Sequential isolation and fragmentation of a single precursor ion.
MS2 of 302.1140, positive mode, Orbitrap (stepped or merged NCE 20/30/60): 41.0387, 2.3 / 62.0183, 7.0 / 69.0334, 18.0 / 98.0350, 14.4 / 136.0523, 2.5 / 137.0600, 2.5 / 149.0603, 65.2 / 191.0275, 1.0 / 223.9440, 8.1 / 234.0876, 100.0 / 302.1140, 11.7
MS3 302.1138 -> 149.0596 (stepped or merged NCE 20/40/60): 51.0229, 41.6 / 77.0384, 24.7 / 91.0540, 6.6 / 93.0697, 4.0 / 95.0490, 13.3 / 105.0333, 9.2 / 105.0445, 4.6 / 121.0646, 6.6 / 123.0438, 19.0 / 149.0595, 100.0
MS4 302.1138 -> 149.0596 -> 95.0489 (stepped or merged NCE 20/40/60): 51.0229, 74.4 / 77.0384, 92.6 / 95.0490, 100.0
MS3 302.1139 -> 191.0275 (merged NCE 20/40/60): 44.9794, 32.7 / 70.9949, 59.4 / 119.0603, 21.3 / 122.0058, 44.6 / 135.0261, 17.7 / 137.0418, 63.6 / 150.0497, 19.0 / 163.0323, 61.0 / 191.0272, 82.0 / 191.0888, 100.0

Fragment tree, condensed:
C15H16N3O4+ -(C6H7N3O2)-> C9H9O2+ -(C3H2O)-> C6H7O+
Question: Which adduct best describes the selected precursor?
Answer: [M+H]+
Question: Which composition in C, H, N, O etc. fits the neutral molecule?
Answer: C15H15N3O4
Question: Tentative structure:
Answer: O=C(Nc1nnc(Cc2ccc3c(c2)OCCO3)o1)C1CC1
